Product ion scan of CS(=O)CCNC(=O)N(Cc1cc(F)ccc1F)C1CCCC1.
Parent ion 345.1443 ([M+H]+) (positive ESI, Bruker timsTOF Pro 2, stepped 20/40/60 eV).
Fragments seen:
big peaks at m/z 127.036.
mid-size peaks at m/z 134.028,212.125,213.084,238.104,281.147.
small peaks at m/z 101.020,144.062,345.144.
Ion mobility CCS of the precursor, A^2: 177.7
